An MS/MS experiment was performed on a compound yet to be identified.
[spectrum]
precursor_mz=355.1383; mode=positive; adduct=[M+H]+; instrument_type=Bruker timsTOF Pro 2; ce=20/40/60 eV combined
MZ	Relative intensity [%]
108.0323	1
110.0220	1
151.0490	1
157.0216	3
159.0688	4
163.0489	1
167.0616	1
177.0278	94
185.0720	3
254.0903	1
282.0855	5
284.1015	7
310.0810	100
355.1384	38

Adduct [M+H]+ -> M = 355.1383 - 1.0073 = 354.1310 Da
Taking C16H17F3N4O2 from the 83 candidates at 10 ppm (+1.9 ppm error, RDBE 9).
Product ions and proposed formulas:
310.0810 C14H11F3N3O2+, loss of dimethylamine or ethylamine (C2H7N)
284.1015 C13H13F3N3O+, loss of C3H5NO
282.0855 C13H11F3N3O+, loss of C3H7NO
177.0278 C6H4F3N2O+, loss of C10H14N2O
Output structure CCNC(=O)c1ccc(C)c(NC(=O)c2cnn(CC(F)(F)F)c2)c1, formula C16H17F3N4O2.
